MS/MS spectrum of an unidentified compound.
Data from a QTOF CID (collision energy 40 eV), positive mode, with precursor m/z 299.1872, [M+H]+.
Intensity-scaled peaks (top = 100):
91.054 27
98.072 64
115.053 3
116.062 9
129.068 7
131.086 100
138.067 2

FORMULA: C17H22N4O
GROUPS: amide, secondary amine, benzene ring, pyrazole
SMILES: CNCC(=O)Nc1c(C)cnn1C1CCCc2ccccc21
